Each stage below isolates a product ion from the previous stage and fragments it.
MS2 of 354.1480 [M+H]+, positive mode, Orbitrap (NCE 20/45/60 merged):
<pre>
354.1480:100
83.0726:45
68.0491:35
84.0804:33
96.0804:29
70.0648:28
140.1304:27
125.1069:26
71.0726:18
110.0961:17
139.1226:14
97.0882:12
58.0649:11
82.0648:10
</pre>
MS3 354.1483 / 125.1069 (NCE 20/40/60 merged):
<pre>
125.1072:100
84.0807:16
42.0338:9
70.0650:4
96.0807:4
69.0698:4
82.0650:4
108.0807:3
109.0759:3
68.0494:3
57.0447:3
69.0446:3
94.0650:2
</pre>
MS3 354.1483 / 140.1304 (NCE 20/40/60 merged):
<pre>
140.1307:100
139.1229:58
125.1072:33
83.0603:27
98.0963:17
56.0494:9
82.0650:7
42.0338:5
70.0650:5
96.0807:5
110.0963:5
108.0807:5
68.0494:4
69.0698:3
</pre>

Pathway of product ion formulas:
C16H24N3O4S+, minus C9H11NO4S gives C7H13N2+
C16H24N3O4S+, minus C8H8NO4S gives C8H16N2+
formula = C16H23N3O4S
smiles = c1(C)cc([N+](=O)[O-])c(C)c(S(=O)(=O)N(C)C2CN3CCC2CC3)c1
